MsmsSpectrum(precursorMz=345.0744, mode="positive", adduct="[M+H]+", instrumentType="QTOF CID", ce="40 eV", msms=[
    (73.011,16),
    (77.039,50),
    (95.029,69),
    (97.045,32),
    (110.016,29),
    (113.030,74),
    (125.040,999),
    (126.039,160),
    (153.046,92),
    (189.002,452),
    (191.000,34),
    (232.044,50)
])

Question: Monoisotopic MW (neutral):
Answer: 344.0665
Question: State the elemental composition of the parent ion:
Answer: C14H18FN2O3S2+
Question: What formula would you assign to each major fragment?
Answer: 189.002 C7H6FO3S+; 125.040 C7H6FO+; 113.030 C5H7NS+
Question: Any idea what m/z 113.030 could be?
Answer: C5H7NS+
Question: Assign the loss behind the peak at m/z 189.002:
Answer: C7H12N2S
Question: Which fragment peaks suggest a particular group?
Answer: 77.039 = phenyl
Question: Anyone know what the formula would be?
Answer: C14H17FN2O3S2
Question: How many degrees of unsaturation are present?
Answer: 7
Question: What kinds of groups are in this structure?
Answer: methoxy, sulfonamide, benzene ring, thiazole, aryl fluoride
Question: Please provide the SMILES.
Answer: COc1cc(S(=O)(=O)N(C)CCc2ncc(C)s2)ccc1F
